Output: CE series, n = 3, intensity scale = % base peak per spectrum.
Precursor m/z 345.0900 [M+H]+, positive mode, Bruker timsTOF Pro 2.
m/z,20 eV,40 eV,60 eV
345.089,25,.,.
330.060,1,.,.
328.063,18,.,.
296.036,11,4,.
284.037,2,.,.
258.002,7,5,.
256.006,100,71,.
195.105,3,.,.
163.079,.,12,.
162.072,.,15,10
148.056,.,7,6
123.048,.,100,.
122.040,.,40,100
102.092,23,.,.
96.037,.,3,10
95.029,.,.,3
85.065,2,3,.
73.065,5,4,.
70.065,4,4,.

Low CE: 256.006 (C8H6F4NO2S+) most intense. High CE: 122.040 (C7H5FN+) most intense.
Question: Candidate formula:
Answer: C12H16F4N2O3S
Question: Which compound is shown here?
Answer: N1-(4-fluoro-2-trifluoromethanesulfonylphenyl)-3-methoxy-2-methylpropane-1,2-diamine
Question: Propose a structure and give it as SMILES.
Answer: COCC(C)(N)CNc1ccc(F)cc1S(=O)(=O)C(F)(F)F
